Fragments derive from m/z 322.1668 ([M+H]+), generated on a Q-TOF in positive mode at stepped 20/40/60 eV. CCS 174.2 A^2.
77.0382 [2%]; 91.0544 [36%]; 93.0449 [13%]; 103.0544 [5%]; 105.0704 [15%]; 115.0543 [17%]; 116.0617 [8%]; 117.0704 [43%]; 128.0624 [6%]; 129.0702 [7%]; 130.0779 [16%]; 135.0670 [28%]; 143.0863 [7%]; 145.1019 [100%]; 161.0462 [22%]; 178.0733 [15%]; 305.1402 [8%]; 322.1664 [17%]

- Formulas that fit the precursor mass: C10H21ClFN9 (+0.9 ppm), C18H19N5O (+1.8 ppm), C10H20F5N5O (+2.2 ppm), C13H25FN3O3P (-7.0 ppm); 27 CHNOPSFCl formulas within 10 ppm
- Which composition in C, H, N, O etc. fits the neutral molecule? C18H19N5O
- Assign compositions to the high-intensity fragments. 145.1019 C11H13+; 117.0704 C9H9+; 91.0544 C7H7+
- Compute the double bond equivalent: 12
- What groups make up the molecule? urea; benzene ring; pyridine
- Structure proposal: n1nc(NC(=O)NC(c2ccccc2)C2CC2C)n2ccccc12
